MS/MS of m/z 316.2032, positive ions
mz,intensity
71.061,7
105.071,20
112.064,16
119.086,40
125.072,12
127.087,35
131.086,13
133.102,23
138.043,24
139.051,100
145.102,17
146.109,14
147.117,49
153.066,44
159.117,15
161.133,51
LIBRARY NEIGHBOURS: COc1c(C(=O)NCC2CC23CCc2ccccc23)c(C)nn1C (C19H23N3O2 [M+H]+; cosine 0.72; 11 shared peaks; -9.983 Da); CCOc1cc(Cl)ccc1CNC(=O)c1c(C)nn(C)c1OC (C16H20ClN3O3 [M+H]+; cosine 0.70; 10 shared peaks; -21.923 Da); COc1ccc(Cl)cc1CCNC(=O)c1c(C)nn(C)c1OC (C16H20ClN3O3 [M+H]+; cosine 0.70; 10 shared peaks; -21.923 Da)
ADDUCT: [M+H]+
FORMULA: C18H25N3O2
PRECURSOR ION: C18H26N3O2+
GROUPS: amide; methoxy; benzene ring; pyrazole
SMILES: COc1c(C(=O)NCCc2c(C)cc(C)cc2C)c(C)nn1C
NAME: 5-methoxy-1,3-dimethyl-N-[2-(2,4,6-trimethylphenyl)ethyl]-1H-pyrazole-4-carboxamide
INSTRUMENT: Bruker timsTOF Pro 2
COLLISION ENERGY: 40 eV
CCS: 178.7
